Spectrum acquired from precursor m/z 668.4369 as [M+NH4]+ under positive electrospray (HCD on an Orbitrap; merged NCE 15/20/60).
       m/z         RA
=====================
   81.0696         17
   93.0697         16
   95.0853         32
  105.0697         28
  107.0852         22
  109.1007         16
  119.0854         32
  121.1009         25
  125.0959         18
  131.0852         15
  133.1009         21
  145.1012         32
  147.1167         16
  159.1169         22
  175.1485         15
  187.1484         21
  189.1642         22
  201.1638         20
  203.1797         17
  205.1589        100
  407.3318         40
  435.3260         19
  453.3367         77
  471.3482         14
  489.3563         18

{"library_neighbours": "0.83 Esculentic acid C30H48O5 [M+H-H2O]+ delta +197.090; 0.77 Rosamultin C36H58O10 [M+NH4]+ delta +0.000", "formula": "C36H58O10", "fragments": "453.3367 C30H45O3+, 407.3318 C29H43O+, 205.1589 C14H21O+, 119.0854 C9H11+, 95.0853 C7H11+", "np_class": "Terpenoids; Triterpenoids", "smiles": "OCC1(C)C(O)C(O)CC2(C)C1CCC1(C)C2CC=C2C3CC(C)(C)CCC3(C(=O)OC3OC(CO)C(O)C(O)C3O)CCC21C", "name": "Arjunglucoside II", "reported_from": "Combretum quadrangulare, Terminalia engleri and 5 more"}
